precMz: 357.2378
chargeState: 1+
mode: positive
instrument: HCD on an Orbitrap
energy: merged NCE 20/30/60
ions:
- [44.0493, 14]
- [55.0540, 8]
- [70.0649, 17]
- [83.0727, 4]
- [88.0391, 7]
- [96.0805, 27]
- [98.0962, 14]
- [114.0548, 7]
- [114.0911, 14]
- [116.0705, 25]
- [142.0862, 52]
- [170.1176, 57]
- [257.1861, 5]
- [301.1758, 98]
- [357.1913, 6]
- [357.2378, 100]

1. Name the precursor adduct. [M+H]+
2. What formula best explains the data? C18H32N2O5
3. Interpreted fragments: 301.1758 C14H25N2O5+, 170.1176 C9H16NO2+, 142.0862 C7H12NO2+
4. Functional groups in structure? ester, tertiary amine, carbamate, piperidine
5. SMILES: C1CC(OC2CC(NC(=O)OC(C)(C)C)C2)CCN1CC(=O)OCC
